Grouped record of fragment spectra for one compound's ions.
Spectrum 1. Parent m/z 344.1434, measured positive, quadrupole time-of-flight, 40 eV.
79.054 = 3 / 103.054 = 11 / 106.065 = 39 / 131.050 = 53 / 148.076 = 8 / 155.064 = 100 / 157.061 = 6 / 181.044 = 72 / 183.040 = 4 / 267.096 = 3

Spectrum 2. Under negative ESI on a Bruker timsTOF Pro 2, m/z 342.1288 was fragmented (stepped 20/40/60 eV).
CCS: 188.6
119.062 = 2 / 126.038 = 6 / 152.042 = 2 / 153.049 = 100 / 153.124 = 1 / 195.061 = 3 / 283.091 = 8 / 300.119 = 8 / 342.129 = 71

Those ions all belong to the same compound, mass 343.1361 from 344.1434 as [M+H]+; 343.1361 from 342.1288 as [M-H]-.
Question: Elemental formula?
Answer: C18H21N3O2S
Question: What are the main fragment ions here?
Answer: from the [M+H]+ precursor, 181.044 C8H9N2OS+; 155.064 C7H11N2S+; 131.050 C9H7O+; 106.065 C7H8N+; 103.054 C8H7+
Question: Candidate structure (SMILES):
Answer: c1(NC(=O)CC(NC(C)=O)c2ccccc2)nc2c(s1)CCCC2
